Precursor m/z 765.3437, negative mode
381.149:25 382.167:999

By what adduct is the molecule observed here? [2M-H]-. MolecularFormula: C20H22FN5O2. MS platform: Bruker timsTOF Pro 2. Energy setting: 20 eV. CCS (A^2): 269.9.
